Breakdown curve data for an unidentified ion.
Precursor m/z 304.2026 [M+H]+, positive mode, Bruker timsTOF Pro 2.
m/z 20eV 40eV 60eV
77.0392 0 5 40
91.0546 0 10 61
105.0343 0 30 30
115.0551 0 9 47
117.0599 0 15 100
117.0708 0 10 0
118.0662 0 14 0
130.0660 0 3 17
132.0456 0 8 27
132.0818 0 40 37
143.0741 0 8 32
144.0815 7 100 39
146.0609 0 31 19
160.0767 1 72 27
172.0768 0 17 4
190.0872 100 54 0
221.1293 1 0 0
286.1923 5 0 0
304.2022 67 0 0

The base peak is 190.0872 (C11H12NO2+) when the collision energy is low and 117.0599 (C8H7N+) when it is high.
{"formula": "C17H25N3O2", "smiles": "c1ccc(C(=O)N2CCCC(NC)C2)c(N2CCOCC2)c1"}
